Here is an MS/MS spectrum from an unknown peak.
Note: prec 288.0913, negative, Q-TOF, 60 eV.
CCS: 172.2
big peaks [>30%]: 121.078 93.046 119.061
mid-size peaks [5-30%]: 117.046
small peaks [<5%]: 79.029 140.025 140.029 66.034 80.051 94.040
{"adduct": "[M-H]-", "formula": "C15H16ClN3O", "name": "N-(3-chloro-4-methylphenyl)-4,5,6,7-tetrahydro-2H-indazole-3-carboxamide", "smiles": "Cc1ccc(NC(=O)c2[nH]nc3c2CCCC3)cc1Cl"}
